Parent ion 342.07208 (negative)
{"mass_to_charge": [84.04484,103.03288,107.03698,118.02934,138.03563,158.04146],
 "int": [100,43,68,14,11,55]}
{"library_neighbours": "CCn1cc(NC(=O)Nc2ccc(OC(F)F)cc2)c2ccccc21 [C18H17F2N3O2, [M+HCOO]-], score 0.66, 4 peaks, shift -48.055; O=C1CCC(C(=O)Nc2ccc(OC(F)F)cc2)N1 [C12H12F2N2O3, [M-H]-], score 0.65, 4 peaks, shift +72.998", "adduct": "[M-H]-", "neutral_mass": "343.0802", "formula": "C14H15F2N3O3S", "fragments": "138.03563 C7H5FNO-, 118.02934 C7H4NO-, 107.03698 C6H5NO-, 103.03288 C3H7N2S-, 84.04484 C4H6NO-", "rdbe": "8", "smiles": "CN=C1SC(CC(=O)Nc2ccc(OC(F)F)cc2)C(=O)N1C", "instrument": "Orbitrap ID-X", "collision_energy": "60% (normalized)"}
